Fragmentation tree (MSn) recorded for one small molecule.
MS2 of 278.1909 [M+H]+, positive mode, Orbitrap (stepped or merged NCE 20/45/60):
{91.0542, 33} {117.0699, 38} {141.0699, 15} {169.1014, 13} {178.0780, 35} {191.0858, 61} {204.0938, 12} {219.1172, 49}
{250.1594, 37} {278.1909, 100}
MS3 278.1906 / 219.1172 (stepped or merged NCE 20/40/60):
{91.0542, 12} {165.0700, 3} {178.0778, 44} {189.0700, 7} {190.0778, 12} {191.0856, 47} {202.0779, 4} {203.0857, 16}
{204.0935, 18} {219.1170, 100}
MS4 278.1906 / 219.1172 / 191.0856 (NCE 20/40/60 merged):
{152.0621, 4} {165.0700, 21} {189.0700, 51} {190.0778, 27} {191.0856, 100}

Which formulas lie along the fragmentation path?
C20H24N+, minus C3H9N gives C17H15+, minus C2H4 gives C15H11+
1. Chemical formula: C20H23N
2. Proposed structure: CNCCCC12CCC(c3ccccc31)c1ccccc12
3. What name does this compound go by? maprotiline
